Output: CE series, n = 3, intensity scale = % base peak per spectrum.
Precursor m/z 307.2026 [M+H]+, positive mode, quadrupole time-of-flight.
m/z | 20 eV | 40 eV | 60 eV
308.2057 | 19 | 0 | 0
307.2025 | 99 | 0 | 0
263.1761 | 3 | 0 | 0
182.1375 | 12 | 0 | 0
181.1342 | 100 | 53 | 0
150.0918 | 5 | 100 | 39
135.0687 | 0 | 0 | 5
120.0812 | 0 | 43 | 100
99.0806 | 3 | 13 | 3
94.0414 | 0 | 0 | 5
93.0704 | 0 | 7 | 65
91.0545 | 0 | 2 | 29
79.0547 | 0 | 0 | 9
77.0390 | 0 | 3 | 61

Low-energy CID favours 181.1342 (C10H17N2O+), whereas high-energy CID favours 120.0812 (C8H10N+).
Q: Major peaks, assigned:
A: 181.1342 C10H17N2O+; 150.0918 C9H12NO+; 120.0812 C8H10N+; 99.0806 C6H11O+; 93.0704 C7H9+; 91.0545 C7H7+; 77.0390 C6H5+
Q: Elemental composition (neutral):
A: C17H26N2O3
Q: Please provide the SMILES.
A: COc1c(C)cnc(CN(C)C(=O)C2CCCOC2C)c1C
